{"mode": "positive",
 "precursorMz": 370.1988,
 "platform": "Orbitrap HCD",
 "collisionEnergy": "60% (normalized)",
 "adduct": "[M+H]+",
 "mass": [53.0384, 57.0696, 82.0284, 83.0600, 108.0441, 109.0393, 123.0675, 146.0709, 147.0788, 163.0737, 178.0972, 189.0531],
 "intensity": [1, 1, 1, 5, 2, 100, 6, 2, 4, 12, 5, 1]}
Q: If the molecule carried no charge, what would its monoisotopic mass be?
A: 369.1913
Q: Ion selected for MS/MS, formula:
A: C18H24N7O2+
Q: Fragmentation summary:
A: 178.0972 C9H12N3O+, 147.0788 C8H9N3+, 109.0393 C5H5N2O+, 83.0600 C4H7N2+
Q: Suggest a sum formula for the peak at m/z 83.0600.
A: C4H7N2+
Q: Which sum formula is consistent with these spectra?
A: C18H23N7O2
Q: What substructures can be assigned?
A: amide, methoxy, benzene ring, pyrazole
Q: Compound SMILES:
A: COc1ccc(NC(=O)c2cnn(C(C)(C)C)c2C)cc1-n1nnnc1C
